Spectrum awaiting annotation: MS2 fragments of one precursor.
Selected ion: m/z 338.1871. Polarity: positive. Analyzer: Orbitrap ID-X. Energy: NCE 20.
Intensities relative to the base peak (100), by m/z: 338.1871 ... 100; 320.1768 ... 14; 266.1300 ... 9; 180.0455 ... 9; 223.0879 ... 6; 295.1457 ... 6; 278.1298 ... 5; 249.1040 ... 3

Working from [M+H]+: M = 338.1871 - 1.0073 = 337.1798 Da.
Q: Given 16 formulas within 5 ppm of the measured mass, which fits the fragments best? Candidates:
C17H24FN3O3 -1.0 ppm, 100%
C12H25ClFN7O +1.5 ppm, 100%
C18H28NO3P -2.5 ppm, 82%
C10H24FN9OS -3.1 ppm, 100%
Result: C17H24FN3O3 (-1.0 ppm, RDBE 7). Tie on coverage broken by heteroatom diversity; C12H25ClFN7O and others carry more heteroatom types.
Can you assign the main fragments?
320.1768 C17H23FN3O2+, loss of water (H2O)
295.1457 C15H20FN2O3+, loss of C2H5N
266.1300 C13H17FN3O2+, loss of C4H8O
223.0879 C11H12FN2O2+, loss of C6H13NO
180.0455 C9H7FNO2+, loss of C8H18N2O
Substructure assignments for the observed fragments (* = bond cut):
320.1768 *CC(CC)N1CCN(C(=O)c2cc(NC(C)=O)ccc2F)CC1
266.1300 *N1CCN(C(=O)c2cc(NC(C)=O)ccc2F)CC1
180.0455 *C(=O)c1cc(NC(C)=O)ccc1F
With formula C17H24FN3O3, the structure that explains the spectrum is CCC(CO)N1CCN(C(=O)c2cc(NC(C)=O)ccc2F)CC1.
